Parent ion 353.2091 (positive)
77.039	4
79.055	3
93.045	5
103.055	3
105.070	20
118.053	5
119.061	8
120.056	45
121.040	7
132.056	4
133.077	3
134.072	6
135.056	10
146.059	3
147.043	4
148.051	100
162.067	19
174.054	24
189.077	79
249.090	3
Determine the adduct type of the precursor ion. [M+H]+. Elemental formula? C19H24N6O. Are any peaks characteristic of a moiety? 77.039 = phenyl. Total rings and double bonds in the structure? 11. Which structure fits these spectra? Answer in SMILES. CN(C)Cc1ccccc1CNC(=O)c1cn(C)nc1-c1cnn(C)c1. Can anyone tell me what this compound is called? N-({2-[(dimethylamino)methyl]phenyl}methyl)-1,1'-dimethyl-1H,1'H-[3,4'-bipyrazole]-4-carboxamide. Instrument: Bruker timsTOF Pro 2. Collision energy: 60 eV. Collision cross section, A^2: 187.6.
